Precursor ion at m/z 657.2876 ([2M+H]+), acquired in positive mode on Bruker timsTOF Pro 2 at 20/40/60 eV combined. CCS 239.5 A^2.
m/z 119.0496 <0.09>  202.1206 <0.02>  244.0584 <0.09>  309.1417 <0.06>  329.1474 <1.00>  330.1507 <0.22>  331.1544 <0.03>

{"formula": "C16H19F3N2O2", "smiles": "O=C(CC(F)(F)F)NCc1cccc(C(=O)N2CCCCC2)c1"}
